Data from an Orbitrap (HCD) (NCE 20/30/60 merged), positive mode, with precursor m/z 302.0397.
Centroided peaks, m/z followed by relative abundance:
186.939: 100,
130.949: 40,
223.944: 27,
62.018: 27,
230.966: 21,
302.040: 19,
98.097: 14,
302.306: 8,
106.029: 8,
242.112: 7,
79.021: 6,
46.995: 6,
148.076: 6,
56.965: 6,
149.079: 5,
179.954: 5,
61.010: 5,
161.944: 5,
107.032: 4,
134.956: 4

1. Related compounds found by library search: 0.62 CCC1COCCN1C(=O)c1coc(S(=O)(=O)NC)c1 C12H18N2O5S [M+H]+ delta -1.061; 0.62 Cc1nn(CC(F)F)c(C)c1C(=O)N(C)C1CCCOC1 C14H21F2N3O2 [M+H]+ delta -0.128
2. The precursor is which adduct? [M+H]+
3. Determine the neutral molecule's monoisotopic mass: 301.0314
4. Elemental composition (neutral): C12H16BrNO3
5. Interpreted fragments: 230.966 C8H8BrO3+; 186.939 C6H4BrO2+; 130.949 C4H4Br+
6. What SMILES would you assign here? CCC1CN(C(=O)c2oc(Br)cc2C)CCO1
